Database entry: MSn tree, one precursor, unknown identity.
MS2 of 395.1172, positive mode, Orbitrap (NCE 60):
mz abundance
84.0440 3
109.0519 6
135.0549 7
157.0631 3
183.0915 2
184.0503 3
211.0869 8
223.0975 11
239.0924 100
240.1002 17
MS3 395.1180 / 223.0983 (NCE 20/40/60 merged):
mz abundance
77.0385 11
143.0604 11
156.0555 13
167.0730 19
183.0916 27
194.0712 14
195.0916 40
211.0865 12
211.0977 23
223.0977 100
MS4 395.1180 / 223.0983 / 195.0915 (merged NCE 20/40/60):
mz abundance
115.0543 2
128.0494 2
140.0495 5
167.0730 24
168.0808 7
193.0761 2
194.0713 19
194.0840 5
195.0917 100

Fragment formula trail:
C20H19N4O3S+, minus C7H8O3S gives C13H11N4+, minus N2 gives C13H11N2+
Adduct: [M+H]+
Formula: C20H18N4O3S
Smiles: Cc1ccc(S(=O)(=O)c2c(Nc3ccccc3)[nH]n3c(=O)cc(C)nc23)cc1
